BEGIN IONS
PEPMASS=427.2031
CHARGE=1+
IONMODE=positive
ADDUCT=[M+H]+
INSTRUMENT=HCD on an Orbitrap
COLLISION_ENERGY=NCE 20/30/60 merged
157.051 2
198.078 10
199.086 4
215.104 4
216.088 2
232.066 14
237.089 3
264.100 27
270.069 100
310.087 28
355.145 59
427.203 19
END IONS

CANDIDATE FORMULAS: C20H32ClN4O2P (+1.6 ppm), C20H26N8OS (+1.9 ppm), C20H31F4O3P (+2.6 ppm), C19H27F5N2O3 (+3.8 ppm), C19H36ClFN2OS2 (+3.9 ppm); 68 CHNOPSFCl formulas within 5 ppm
FORMULA: C20H26N8OS
FRAGMENTS: 355.145 C16H19N8S+; 310.087 C14H12N7S+; 232.066 C10H10N5S+
RDBE: 12
SMILES: n1cc(-c2cnc3c(Nc4cc(CN(CC)C(C)(C)CO)ns4)nc(C)cn23)c[nH]1
